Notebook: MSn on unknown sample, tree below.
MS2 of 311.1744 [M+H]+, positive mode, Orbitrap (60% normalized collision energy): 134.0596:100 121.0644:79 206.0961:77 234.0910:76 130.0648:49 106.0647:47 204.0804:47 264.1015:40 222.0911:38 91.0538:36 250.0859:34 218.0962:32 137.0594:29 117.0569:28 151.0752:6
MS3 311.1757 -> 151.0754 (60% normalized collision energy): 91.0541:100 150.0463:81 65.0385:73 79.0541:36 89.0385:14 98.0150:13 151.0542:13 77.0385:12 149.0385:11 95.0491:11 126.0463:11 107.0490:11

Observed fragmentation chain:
C19H23N2O2+ -(C10H12N2)-> C9H11O2+
Formula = C19H22N2O2
Smiles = CCOc1ccc(C(CN)c2c[nH]c3ccccc23)cc1OC
